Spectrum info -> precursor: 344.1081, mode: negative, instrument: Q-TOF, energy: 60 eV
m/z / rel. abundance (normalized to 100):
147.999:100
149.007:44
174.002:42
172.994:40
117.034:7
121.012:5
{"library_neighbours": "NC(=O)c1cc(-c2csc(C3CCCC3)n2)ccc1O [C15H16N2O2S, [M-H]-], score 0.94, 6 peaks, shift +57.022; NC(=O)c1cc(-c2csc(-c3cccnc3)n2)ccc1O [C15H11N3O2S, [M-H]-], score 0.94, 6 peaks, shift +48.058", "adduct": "[M-H]-", "neutral_mass": "345.1147", "formula": "C17H19N3O3S", "smiles": "CC(=O)N1CCCC(c2nc(-c3ccc(O)c(C(N)=O)c3)cs2)C1"}
